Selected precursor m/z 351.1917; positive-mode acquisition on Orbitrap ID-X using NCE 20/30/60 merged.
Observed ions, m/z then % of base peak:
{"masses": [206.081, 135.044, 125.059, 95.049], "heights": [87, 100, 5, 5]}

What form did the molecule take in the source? [M+H]+. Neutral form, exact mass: 350.1842. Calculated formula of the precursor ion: C18H27N2O5+. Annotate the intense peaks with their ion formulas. 206.081 C11H12NO3+; 135.044 C8H7O2+; 125.059 C7H9O2+; 95.049 C6H7O+. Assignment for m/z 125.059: C7H9O2+. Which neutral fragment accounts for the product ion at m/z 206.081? C7H15NO2. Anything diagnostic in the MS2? 135.044 = methylenedioxybenzyl or methoxybenzoyl. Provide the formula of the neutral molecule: C18H26N2O5. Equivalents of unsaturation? 7. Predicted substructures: ester; amide; methoxy; benzene ring. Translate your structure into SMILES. COC(=O)C(CC(C)C)NC(=O)CCNC(=O)c1ccc(OC)cc1.
